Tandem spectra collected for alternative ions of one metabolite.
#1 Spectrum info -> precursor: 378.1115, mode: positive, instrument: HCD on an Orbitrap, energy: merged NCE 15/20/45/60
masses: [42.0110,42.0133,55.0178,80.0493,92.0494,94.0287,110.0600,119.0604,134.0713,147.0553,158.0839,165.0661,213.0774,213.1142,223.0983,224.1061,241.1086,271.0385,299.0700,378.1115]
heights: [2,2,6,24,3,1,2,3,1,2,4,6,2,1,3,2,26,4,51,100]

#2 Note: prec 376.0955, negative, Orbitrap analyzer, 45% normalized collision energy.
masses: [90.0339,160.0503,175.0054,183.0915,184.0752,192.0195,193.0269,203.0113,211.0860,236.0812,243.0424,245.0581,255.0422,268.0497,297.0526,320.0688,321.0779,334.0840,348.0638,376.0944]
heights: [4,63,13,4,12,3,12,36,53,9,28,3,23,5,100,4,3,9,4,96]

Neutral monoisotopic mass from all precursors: 377.1042 from 378.1115 as [M+H]+; 377.1028 from 376.0955 as [M-H]-.
1. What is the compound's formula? C20H16ClN5O
2. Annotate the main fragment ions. from the [M+H]+ precursor, 299.0700 C15H12ClN4O+; 271.0385 C13H8ClN4O+; 241.1086 C13H13N4O+; 80.0493 C5H6N+; 55.0178 C3H3O+
3. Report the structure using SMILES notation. O=C1CCCC2=C1C(c1ccccc1Cl)N1NC(c3ccncc3)=NC1=N2
